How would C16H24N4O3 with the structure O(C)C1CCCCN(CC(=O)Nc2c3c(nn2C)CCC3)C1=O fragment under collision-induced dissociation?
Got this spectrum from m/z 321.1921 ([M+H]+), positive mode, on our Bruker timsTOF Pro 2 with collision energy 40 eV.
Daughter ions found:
<mzs>94.065 96.081 98.097 110.072 121.076 128.107 138.103 156.102 184.097</mzs>
<intensities>2 8 26 5 5 46 100 9 8</intensities>
Ion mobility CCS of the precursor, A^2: 177.5
